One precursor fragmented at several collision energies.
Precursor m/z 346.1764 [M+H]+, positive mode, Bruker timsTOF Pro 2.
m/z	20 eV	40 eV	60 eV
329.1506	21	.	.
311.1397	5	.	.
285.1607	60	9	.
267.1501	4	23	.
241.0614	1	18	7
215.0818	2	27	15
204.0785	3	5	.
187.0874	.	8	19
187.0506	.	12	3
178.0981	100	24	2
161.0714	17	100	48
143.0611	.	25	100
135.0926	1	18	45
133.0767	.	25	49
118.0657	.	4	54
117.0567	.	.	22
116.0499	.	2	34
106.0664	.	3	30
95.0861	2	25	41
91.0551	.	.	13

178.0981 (C9H12N3O+) rules the low-energy spectrum, and 143.0611 (C9H7N2+) rules the high-energy one.
Question: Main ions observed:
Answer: 329.1506 C18H21N2O4+, 285.1607 C17H21N2O2+, 267.1501 C17H19N2O+, 241.0614 C13H9N2O3+, 215.0818 C12H11N2O2+, 187.0874 C11H11N2O+, 187.0506 C10H7N2O2+, 178.0981 C9H12N3O+
Question: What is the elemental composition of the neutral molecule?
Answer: C18H23N3O4
Question: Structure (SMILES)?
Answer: NC(=O)N1CCc2ccc(NC(=O)C3(C(=O)O)CCCCCC3)cc21
